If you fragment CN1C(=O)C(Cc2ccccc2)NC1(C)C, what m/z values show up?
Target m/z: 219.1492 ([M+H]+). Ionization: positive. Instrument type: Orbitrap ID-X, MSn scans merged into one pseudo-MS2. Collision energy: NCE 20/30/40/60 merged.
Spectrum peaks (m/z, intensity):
[51.0229 <10%> | 53.0385 <4%> | 65.0385 <3%> | 72.0804 <100%> | 77.0385 <14%> | 91.0541 <13%> | 93.0696 <4%> | 95.0490 <23%> | 103.0540 <46%> | 105.0446 <6%> | 120.0805 <88%> | 130.0650 <4%> | 160.1120 <3%> | 219.1489 <11%>]
